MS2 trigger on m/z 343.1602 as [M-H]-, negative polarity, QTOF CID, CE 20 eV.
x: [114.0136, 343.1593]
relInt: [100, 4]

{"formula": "C18H24N4OS", "precursor_ion": "C18H23N4OS-", "fragments": "114.0136 C3H4N3S-", "smiles": "CC(NC(=O)CCSc1nnc(C)[nH]1)c1ccc2c(c1)CCCC2"}
